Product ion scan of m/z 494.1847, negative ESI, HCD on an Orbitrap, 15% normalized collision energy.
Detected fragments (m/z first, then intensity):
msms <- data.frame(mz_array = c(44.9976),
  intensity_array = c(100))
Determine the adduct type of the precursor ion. [M+HCOO]-. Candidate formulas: C24H24FN5O3 (+0.4 ppm), C13H33Cl2N9O2S (+2.2 ppm), C22H29FN3O4P (-3.3 ppm), C18H26F3N5O5 (-4.7 ppm); 87 CHNOPSFCl formulas within 5 ppm. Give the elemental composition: C24H24FN5O3. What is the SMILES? O=c1c2cnn(CCNC(=O)CCc3ccc(OC)cc3)c2ncn1Cc1ccccc1F.
